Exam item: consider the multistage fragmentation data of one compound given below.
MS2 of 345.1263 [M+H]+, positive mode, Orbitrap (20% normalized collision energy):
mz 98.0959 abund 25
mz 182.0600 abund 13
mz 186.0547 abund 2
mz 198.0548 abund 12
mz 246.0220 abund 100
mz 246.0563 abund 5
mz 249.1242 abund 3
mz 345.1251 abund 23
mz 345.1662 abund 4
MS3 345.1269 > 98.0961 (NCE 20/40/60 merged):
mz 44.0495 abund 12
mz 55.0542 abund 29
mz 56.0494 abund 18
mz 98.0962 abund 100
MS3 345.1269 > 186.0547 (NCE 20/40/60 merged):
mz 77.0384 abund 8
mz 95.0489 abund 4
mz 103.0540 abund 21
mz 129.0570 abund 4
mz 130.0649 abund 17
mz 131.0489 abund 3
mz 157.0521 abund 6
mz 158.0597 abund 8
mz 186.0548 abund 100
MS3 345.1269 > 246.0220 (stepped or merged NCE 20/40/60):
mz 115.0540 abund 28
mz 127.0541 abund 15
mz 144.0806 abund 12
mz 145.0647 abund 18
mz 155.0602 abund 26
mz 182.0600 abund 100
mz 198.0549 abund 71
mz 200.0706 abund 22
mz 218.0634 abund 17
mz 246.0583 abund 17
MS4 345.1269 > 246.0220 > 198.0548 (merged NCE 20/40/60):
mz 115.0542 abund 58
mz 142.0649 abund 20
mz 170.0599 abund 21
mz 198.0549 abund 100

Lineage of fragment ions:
C18H21N2O3S+ -(C12H9NO3S)-> C6H12N+
C18H21N2O3S+ -(C6H13N)-> C12H8NO3S+ -(OS)-> C12H8NO2+
Formula	C18H20N2O3S
Smiles	c1(S(=O)(=O)N2CCCCCC2)ccc2c3c(cccc13)C(=O)N2C
